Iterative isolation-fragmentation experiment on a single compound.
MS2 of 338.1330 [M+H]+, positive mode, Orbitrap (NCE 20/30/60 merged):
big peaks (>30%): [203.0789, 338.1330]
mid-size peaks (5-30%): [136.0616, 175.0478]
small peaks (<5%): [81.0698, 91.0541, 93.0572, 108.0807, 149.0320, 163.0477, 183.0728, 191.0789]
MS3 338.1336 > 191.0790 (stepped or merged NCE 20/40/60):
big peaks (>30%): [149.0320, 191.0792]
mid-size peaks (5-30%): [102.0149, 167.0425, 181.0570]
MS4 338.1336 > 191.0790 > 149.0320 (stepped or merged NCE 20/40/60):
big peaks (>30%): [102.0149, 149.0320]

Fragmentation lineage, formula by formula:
C14H15F3N7+ -(C6H5N5)-> C8H10F3N2+ -(C3H6)-> C5H4F3N2+
1. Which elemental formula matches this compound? C14H14F3N7
2. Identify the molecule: N-{[3-(trifluoromethyl)-5H,6H,7H,8H-imidazo[1,5-a]pyridin-1-yl]methyl}-7H-purin-6-amine
3. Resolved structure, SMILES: FC(F)(F)c1nc(CNc2ncnc3nc[nH]c23)c2n1CCCC2
